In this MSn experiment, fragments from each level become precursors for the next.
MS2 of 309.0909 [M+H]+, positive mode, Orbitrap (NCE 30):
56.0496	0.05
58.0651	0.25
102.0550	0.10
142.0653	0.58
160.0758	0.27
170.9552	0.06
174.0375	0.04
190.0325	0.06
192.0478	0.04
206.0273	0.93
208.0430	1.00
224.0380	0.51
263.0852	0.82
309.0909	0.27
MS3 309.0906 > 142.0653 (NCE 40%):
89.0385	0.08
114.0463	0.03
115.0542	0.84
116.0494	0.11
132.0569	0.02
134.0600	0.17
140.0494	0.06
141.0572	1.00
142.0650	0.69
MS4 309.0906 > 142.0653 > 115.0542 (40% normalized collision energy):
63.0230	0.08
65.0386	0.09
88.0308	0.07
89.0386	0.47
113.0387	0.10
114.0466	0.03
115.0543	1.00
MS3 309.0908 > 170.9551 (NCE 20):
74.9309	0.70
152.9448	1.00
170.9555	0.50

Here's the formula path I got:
C14H17N2O4S+ -(C4H9NO4S)-> C10H8N+ -(CHN)-> C9H7+
Question: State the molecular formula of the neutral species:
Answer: C14H16N2O4S
Question: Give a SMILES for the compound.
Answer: Cc1cc(S(=O)(=O)N(C)C(C)C(=O)O)c2ncccc2c1
